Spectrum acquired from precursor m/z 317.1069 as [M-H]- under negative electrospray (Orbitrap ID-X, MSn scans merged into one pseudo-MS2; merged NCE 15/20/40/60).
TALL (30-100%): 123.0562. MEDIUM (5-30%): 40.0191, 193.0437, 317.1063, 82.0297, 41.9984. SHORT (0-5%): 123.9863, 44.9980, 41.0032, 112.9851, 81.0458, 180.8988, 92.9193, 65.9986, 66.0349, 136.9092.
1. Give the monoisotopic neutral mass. 318.1150
2. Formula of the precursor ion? C15H17N4O2S-
3. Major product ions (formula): 193.0437 C9H9N2OS-, 123.9863 C5H2NOS-, 123.0562 C6H7N2O-, 82.0297 C4H4NO-, 41.9984 CNO-, 40.0191 C2H2N-
4. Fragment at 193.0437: C9H9N2OS-
5. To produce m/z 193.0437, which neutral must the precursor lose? C6H8N2O
6. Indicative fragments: 41.9984 = cyanate
7. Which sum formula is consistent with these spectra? C15H18N4O2S
8. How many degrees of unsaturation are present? 9
9. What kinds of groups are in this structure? urea; pyrrolidine; thiophene; pyrimidine
10. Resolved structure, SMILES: Cc1cc(OC2CCN(C(=O)Nc3cccs3)C2)nc(C)n1
